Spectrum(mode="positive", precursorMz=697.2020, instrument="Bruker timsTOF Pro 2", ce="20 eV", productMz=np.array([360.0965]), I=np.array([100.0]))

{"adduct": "[2M+Na]+", "formula": "C18H15N3O4", "fragments": "360.0965 C18H15N3NaO4+"}
